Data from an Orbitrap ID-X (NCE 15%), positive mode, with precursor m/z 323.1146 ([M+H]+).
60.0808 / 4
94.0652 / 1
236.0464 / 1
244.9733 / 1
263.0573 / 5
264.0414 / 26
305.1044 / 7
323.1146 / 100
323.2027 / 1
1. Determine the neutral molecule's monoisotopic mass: 322.1075
2. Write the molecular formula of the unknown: C12H17F3N4OS
3. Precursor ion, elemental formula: C12H18F3N4OS+
4. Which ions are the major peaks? 305.1044 C12H16F3N4S+; 264.0414 C9H9F3N3OS+; 263.0573 C9H10F3N4S+; 60.0808 C3H10N+
5. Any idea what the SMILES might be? CCCNC(=O)C1CCCN(c2nc(C(F)(F)F)ns2)C1
